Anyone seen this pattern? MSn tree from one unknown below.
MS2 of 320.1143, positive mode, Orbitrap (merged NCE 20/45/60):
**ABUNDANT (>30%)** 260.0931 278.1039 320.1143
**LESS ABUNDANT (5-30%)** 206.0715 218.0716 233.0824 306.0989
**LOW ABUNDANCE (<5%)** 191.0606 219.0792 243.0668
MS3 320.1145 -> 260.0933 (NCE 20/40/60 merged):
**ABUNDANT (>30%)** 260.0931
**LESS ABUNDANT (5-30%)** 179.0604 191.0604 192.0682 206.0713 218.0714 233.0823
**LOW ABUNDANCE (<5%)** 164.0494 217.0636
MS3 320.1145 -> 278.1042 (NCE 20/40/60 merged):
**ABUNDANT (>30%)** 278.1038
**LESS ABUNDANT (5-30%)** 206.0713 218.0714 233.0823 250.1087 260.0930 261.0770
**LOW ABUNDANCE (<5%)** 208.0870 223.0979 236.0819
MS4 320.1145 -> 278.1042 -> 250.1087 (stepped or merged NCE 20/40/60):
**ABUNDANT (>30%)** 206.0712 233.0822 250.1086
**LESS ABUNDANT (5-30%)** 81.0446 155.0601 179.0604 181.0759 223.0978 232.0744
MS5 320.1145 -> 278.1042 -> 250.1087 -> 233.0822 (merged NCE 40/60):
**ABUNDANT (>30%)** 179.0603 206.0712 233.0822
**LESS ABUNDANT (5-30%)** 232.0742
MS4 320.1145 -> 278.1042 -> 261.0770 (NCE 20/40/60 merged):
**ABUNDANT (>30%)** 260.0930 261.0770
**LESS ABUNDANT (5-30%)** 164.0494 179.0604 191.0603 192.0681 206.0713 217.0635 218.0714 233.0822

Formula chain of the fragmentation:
C17H14N5O2+ -(C2H4O2)-> C15H10N5+
C17H14N5O2+ -(C2H2O)-> C15H12N5O+ -(CO)-> C14H12N5+ -(H3N)-> C14H9N4+
C17H14N5O2+ -(C2H2O)-> C15H12N5O+ -(H3N)-> C15H9N4O+
1. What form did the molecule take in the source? [M+H]+
2. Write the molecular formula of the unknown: C17H13N5O2
3. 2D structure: c1cnc(N)nc1-c1nc(C(=O)OC)cc2c1[nH]c1ccccc12
